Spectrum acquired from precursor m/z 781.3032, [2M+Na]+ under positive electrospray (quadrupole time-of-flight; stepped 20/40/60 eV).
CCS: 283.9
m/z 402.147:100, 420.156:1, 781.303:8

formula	C18H25N3O4S
